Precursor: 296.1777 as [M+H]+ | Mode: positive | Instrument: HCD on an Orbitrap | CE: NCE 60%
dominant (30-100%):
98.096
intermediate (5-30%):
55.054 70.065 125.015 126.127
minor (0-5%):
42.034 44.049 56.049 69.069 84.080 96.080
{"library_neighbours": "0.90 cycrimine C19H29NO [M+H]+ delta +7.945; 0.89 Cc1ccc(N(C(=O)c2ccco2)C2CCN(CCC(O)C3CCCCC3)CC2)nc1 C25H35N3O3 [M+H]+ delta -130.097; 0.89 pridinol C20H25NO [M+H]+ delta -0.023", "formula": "C17H26ClNO", "rdbe": "5", "class": "Benzene and substituted derivatives / Halobenzenes", "smiles": "Clc1ccc(CCCOCCCN2CCCCC2)cc1", "name": "Pitolisant"}
